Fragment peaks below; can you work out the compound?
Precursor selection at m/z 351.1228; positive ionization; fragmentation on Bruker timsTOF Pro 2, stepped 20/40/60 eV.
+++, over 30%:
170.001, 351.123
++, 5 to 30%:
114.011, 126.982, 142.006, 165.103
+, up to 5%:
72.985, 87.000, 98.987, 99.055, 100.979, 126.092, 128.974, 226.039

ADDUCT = [M+H]+
NEUTRAL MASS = 350.1146
PRECURSOR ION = C16H20ClN4O3+
FRAGMENTS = 170.001 C7H5ClNO2+, 165.103 C9H13N2O+, 142.006 C6H5ClNO+
FORMULA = C16H19ClN4O3
RDBE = 9
GROUPS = amide; methoxy; pyridine; aryl chloride
SMILES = COc1ncc(C(=O)NC2CCC(Cc3nnc(C)o3)C2)cc1Cl
